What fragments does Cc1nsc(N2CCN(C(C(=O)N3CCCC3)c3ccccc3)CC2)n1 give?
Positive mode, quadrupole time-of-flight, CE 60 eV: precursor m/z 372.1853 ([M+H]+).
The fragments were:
strong (>30%): 91.055 127.033 160.113
medium (5-30%): 96.056 100.022 105.071 118.066 131.086 132.081 168.060 169.055
weak (<5%): 74.006 101.018 128.031 142.044 200.119
Collision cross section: 194.0
